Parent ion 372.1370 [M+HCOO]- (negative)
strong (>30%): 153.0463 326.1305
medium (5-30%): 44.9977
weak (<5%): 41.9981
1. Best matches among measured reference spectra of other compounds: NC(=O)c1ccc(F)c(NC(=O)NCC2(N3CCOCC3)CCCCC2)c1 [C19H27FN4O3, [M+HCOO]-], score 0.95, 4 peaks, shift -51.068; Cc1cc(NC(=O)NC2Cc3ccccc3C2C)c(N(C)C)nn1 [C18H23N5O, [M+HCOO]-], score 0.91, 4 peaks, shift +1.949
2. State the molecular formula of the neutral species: C18H18FN3O2
3. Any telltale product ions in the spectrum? 41.9981 = cyanate
4. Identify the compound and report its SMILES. c1(CC2(NC(=O)Nc3ccc(F)c(C(N)=O)c3)CC2)ccccc1
5. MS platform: Orbitrap ID-X
6. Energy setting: 20% (normalized)
